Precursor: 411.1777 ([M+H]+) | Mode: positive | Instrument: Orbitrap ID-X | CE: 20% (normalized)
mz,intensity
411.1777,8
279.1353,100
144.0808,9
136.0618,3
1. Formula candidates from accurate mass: C20H22N6O4 (+0.4 ppm), C17H28F6O2S (-2.4 ppm), C14H23N10O3P (+2.9 ppm); 66 CHNOPSFCl formulas within 5 ppm
2. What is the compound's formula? C20H22N6O4
3. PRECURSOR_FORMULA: C20H23N6O4+
4. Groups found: alcohol; benzene ring; indole; imidazole; pyrimidine
5. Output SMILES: OCC1OC(n2cnc3c(NCCc4c[nH]c5ccccc45)ncnc32)C(O)C1O
6. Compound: A2AR-agonist-1
